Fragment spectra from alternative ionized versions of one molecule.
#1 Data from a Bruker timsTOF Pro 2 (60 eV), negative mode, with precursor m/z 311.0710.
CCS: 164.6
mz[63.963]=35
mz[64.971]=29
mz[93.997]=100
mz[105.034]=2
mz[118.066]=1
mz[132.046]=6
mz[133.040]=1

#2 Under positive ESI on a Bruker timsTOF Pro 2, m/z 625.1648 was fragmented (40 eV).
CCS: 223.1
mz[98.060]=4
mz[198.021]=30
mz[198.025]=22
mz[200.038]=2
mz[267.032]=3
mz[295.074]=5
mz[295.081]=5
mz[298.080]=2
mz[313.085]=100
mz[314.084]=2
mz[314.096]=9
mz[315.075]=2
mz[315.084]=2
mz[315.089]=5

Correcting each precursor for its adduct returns 312.0783 from 311.0710 as [M-H]-; 312.0788 from 625.1648 as [2M+H]+.
Best-fit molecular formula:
C13H16N2O5S
Formula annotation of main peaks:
from the [M-H]- precursor, 132.046 C8H6NO-; 93.997 CH4NO2S-; 64.971 HO2S-; 63.963 O2S-
Inferred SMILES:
CNS(=O)(=O)c1cccc(C(=O)N2CCC(C(=O)O)C2)c1
